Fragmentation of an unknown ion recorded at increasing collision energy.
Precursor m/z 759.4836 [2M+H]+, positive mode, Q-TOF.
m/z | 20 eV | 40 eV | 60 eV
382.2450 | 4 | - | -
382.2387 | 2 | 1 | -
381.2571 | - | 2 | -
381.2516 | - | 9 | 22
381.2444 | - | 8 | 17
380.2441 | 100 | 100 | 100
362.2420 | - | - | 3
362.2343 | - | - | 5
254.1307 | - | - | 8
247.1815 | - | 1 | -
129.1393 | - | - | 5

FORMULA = C22H29N5O
SMILES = Cc1nc2c3ccccc3nn2c(C)c1CCC(=O)N1CCN(C(C)C)CC1
